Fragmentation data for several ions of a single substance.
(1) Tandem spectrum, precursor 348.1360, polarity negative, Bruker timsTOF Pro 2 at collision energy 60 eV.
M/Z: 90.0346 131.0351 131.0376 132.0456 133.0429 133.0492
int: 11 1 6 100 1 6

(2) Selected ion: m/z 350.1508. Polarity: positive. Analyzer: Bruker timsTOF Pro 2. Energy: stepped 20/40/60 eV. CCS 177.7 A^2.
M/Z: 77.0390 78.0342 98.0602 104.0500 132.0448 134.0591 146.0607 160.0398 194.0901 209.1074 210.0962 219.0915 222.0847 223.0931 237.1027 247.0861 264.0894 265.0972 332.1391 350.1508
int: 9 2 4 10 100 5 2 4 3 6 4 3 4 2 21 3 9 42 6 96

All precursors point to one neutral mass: 349.1433 from 348.1360 as [M-H]-; 349.1435 from 350.1508 as [M+H]+.
FORMULA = C20H19N3O3
FRAGMENTS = from the [M+H]+ precursor, 265.0972 C16H13N2O2+; 264.0894 C16H12N2O2+; 237.1027 C15H13N2O+; 132.0448 C8H6NO+; 104.0500 C7H6N+
SMILES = Cc1ccc2oc(C(=O)Nc3cccc(CN4CCCC4=O)c3)cc2n1
